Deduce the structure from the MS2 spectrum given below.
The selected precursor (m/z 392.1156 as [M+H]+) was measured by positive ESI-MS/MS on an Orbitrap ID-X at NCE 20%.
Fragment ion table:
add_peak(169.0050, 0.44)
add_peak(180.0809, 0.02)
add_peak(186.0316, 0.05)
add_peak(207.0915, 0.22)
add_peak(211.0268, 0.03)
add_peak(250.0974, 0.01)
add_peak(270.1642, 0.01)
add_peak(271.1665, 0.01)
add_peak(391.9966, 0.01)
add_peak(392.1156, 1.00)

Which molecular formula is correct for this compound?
C22H18ClN3O2
What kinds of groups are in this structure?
amide; methoxy; benzene ring; indole; aryl chloride
Output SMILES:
COc1ccc(Cl)cc1C(=O)NN=Cc1ccc2c(c1)c1ccccc1n2C
